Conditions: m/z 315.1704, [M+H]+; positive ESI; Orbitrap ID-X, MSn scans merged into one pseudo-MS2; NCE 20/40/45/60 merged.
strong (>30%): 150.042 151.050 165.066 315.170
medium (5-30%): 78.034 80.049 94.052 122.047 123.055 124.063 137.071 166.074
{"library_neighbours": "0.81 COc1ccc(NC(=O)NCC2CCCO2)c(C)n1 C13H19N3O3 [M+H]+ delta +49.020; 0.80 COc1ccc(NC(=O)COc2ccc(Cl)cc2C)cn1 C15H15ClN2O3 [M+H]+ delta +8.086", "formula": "C18H22N2O3", "precursor_ion": "C18H23N2O3+", "fragments": "166.074 C8H10N2O2+, 165.066 C8H9N2O2+, 151.050 C7H7N2O2+, 150.042 C7H6N2O2+, 137.071 C7H9N2O+, 124.063 C6H8N2O+, 123.055 C6H7N2O+, 122.047 C6H6N2O+", "groups": "amide, methoxy, benzene ring, pyridine", "smiles": "COc1ccc(NC(=O)COc2ccc(C(C)(C)C)cc2)cn1", "name": "2-(4-tert-butylphenoxy)-N-(6-methoxypyridin-3-yl)acetamide"}
